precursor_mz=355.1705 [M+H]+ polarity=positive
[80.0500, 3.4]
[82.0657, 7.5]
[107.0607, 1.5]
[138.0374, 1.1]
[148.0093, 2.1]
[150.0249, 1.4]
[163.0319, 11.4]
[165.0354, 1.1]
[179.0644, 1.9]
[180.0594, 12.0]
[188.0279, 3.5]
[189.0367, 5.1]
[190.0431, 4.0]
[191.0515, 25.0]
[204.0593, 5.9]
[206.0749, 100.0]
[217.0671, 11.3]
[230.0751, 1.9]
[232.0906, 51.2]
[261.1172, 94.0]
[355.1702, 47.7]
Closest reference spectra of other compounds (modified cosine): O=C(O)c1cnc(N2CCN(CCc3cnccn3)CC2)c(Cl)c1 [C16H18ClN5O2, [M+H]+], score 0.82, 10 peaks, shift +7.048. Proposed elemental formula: C18H22N6S. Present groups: tertiary amine, piperazine, thiophene, pyrimidine. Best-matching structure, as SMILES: CCc1cc2c(N3CCN(CCc4cnccn4)CC3)ncnc2s1. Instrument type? Bruker timsTOF Pro 2. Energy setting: stepped 20/40/60 eV. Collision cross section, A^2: 190.6.
